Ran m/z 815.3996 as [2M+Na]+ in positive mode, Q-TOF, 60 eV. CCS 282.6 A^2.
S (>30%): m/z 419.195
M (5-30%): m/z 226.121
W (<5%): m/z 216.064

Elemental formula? C23H28N2O4. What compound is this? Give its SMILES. COc1ccc(OCCNC(=O)N2CCCC3OC(c4ccccc4)CC32)cc1.
